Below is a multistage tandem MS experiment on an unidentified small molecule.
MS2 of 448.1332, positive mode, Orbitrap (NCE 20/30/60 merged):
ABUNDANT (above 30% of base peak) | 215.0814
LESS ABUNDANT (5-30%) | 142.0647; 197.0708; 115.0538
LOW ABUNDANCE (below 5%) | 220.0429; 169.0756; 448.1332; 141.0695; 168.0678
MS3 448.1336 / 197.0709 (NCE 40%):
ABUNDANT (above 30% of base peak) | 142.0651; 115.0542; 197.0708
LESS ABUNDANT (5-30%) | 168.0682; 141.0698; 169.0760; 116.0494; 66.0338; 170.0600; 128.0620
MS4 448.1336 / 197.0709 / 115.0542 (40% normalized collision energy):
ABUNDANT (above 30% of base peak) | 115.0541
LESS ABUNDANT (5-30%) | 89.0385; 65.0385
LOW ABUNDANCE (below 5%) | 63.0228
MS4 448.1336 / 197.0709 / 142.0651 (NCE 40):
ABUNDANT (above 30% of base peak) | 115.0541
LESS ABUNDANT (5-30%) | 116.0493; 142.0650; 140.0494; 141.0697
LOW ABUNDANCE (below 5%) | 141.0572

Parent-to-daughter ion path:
C24H22N3O4S+, minus C12H13NO3S gives C12H9N2O+, minus C2HNO gives C10H8N+
1. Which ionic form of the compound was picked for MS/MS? [M+H]+
2. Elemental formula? C24H21N3O4S
3. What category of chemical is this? Benzenoids / Naphthalenes
4. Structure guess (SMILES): CCOc1c(C(=O)OC)sc2ccc(NC(=O)c3[nH]nc4c3CCc3ccccc3-4)cc12
5. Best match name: METHYL 5-{1H,4H,5H-BENZO[G]INDAZOLE-3-AMIDO}-3-ETHOXY-1-BENZOTHIOPHENE-2-CARBOXYLATE
